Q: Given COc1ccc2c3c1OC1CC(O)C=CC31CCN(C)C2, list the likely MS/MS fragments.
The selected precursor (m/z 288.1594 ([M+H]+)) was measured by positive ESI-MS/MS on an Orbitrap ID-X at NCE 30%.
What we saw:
s (>30%): 213.0911 [C14H13O2+]; 231.1017 [C14H15O3+] | m (5-30%): 225.0912 [C15H13O2+]; 58.0651 [C3H8N+]; 288.1596 [C17H22NO3+]; 270.1490 [C17H20NO2+]; 209.0963 [C15H13O+]; 198.0676 [C13H10O2+]
